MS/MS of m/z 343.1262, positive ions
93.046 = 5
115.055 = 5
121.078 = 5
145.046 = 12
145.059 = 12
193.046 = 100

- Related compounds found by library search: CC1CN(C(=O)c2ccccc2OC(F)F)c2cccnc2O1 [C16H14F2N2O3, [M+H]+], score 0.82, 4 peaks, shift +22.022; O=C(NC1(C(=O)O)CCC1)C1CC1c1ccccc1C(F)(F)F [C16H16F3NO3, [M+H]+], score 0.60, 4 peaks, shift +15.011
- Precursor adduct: [M+H]+
- Monoisotopic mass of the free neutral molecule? 342.1180
- Which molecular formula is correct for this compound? C19H16F2N2O2
- Propose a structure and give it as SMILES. CC(=O)Nc1ccc(NCc2ccc(-c3c(F)cccc3F)o2)cc1
- Which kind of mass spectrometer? Bruker timsTOF Pro 2
- Which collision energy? 40 eV
- CCS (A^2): 185.3
